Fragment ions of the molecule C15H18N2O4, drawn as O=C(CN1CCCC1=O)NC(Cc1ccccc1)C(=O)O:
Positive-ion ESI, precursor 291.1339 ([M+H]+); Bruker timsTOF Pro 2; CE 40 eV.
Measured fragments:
70.066 5
98.061 100
126.056 9
CCS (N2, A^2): 166.1
